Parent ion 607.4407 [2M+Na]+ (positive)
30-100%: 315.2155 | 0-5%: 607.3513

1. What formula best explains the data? C16H28N4O
2. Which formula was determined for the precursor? C32H56N8NaO2+
3. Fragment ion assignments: 315.2155 C16H28N4NaO+
4. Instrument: Bruker timsTOF Pro 2
5. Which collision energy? 20 eV
6. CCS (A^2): 252.8
